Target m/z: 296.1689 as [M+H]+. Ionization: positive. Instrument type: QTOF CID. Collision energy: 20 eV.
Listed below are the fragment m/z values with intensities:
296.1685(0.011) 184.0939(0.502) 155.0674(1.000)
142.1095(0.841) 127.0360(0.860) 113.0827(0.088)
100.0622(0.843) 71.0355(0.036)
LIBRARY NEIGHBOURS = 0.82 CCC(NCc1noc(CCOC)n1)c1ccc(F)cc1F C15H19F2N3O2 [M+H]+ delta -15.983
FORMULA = C14H19F2N5
SMILES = CCC(NCc1nnnn1C(C)C)c1cc(F)ccc1F
